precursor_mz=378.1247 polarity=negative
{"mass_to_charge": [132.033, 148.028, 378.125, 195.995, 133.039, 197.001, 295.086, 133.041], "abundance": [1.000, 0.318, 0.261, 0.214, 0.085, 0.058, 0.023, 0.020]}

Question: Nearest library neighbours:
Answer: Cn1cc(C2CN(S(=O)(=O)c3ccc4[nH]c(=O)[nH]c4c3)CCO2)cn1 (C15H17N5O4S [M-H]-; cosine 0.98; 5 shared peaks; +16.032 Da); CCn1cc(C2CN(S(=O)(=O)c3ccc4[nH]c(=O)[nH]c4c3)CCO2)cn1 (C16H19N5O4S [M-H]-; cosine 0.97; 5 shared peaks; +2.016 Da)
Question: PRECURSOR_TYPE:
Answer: [M-H]-
Question: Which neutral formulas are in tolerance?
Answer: C14H15F2N9O2 (+0.8 ppm), C10H27Cl2N7O2S (-1.1 ppm), C16H21N5O4S (+1.5 ppm), C9H15F6N9O (+4.2 ppm), C10H23F2N5O6S (-4.6 ppm); 111 CHNOPSFCl formulas within 10 ppm
Question: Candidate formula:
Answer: C16H21N5O4S
Question: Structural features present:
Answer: amide; tertiary amine; sulfonamide; benzene ring; piperazine; imidazole
Question: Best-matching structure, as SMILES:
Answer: O=C(CN1CCN(S(=O)(=O)c2ccc3[nH]c(=O)[nH]c3c2)CC1)NC1CC1
Question: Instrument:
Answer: Bruker timsTOF Pro 2
Question: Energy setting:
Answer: 40 eV
Question: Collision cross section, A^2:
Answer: 193.5
